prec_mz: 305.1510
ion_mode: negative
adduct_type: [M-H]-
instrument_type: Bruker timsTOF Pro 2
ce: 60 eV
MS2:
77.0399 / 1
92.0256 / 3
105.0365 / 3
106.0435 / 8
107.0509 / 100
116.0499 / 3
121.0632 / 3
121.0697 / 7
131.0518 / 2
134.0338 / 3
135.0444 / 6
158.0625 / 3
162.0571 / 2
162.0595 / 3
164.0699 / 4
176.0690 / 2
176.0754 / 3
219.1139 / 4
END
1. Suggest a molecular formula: C16H22N2O4
2. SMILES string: c1cc(C(=O)N2CCN(C(C)CC(=O)O)CC2)c(O)cc1C
